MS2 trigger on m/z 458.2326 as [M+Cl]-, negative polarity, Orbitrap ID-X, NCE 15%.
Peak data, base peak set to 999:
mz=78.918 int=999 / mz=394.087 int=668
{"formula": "C24H33N5O2"}
